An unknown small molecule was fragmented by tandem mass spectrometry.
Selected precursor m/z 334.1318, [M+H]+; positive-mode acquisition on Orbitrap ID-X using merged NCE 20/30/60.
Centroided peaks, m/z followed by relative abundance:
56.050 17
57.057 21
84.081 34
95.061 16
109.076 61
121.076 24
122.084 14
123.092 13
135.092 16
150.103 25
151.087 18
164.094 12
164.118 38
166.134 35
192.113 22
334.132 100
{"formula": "C17H20ClN3O2", "rdbe": "9", "groups": "amide, benzene ring, piperidine, pyrazole, aryl chloride", "smiles": "Cn1cc(C2CCN(C(=O)COc3ccccc3Cl)CC2)cn1"}
